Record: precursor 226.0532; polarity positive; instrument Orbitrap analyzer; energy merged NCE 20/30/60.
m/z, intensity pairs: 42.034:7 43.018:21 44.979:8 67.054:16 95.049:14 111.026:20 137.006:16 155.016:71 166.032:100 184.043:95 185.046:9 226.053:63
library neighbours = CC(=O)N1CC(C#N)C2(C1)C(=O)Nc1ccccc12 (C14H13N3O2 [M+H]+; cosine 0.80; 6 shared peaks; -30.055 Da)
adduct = [M+H]+
candidate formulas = C10H11NO3S (-0.2 ppm), C10H9ClFN3 (-4.4 ppm), C7H9F2NO5 (+4.6 ppm); 7 CHNOPSFCl formulas within 5 ppm
formula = C10H11NO3S
fragments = 184.043 C8H10NO2S+, 166.032 C8H8NOS+, 155.016 C7H7O2S+
smiles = CC(=O)N1CCc2sc(C(=O)O)cc2C1
name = 5-acetyl-4H,5H,6H,7H-thieno[3,2-c]pyridine-2-carboxylic acid
